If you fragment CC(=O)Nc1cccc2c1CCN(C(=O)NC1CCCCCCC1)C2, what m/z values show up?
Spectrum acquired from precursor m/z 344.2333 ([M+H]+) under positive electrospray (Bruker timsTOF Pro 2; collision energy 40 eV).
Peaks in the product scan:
132.0811 (100)
174.0918 (65)
217.0973 (27)
191.1181 (8)
133.0650 (6)
162.0918 (4)
120.0810 (4)
CCS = 185.4
